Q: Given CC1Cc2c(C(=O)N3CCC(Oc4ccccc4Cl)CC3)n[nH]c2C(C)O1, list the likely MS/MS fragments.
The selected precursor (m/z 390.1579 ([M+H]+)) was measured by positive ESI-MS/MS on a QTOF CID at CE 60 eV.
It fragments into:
S [over 30%]	135.0563 / 179.0825
W [up to 5%]	77.0393 / 80.0504 / 84.0815
